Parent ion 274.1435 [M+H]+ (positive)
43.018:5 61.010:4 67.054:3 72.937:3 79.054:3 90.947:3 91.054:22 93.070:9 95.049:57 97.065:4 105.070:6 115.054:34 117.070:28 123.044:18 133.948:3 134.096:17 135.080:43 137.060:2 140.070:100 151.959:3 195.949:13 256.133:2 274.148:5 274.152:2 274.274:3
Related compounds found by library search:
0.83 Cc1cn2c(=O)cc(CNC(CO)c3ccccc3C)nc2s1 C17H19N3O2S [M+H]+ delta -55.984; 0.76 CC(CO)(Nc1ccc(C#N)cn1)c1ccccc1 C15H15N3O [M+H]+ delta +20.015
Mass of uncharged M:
273.1365
Possible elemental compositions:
C16H19NO3 (-1.0 ppm), C8H21ClFN5O2 (-2.0 ppm), C11H19F4NO2 (+3.8 ppm), C9H16FN7O2 (+4.7 ppm); 10 CHNOPSFCl formulas within 5 ppm
Which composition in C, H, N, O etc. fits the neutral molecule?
C16H19NO3
Assigned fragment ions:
140.070 C7H10NO2+, 135.080 C9H11O+, 117.070 C9H9+, 115.054 C9H7+, 95.049 C6H7O+
Are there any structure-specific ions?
91.054 = benzyl/tropylium
What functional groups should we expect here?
amide, alcohol, benzene ring, furan
SMILES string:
Cc1ccc(CC(=O)NC(CO)c2ccccc2C)o1
Instrument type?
Orbitrap ID-X
Which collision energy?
merged NCE 15/20/60
